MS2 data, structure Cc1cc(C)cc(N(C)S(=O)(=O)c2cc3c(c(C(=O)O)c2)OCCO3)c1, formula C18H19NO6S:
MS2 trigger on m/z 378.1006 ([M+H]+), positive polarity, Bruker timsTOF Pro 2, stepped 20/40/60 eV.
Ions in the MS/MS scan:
120.0811 ... 7 <C8H10N+>;
134.0969 ... 32 <C9H12N+>;
135.1047 ... 100 <C9H13N+>;
150.0919 ... 3
Ion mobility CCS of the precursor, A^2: 178.6
